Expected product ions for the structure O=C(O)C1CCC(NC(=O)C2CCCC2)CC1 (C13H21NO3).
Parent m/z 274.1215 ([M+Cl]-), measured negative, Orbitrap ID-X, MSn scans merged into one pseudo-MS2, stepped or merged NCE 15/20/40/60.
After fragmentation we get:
S, 30-100%: 238.144 | M, 5-30%: 194.155, 274.121, 112.077 | W, 0-5%: 142.087
